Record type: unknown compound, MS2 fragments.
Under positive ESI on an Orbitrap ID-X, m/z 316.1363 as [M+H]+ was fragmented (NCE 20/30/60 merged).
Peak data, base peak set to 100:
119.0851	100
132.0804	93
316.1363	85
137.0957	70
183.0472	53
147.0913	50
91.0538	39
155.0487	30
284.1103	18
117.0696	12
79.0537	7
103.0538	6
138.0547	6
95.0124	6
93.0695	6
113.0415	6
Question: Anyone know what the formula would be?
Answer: C18H21NO2S
Question: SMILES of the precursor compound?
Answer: Cc1ccc(S(=O)(=O)N2CCc3ccccc3C2)c(C)c1C
